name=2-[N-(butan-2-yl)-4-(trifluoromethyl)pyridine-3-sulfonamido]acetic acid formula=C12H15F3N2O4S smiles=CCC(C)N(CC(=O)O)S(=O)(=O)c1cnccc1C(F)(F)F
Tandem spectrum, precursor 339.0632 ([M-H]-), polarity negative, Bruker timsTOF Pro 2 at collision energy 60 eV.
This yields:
Major, >30%: m/z 146.0228
Moderate, 5-30%: m/z 68.9968, 119.0117, 126.0160
Minor, <5%: m/z 99.0052, 162.0161
